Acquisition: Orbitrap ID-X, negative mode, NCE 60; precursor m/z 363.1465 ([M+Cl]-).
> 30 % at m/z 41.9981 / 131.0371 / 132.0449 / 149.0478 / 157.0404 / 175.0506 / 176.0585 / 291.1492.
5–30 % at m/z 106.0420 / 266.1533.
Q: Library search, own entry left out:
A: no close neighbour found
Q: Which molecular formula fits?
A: C19H24N2O3
Q: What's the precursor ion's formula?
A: C19H24ClN2O3-
Q: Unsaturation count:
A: 9
Q: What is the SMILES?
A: CC(CCc1ccccc1)NCC(O)c1ccc(O)c(C(N)=O)c1
Q: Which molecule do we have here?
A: labetalol
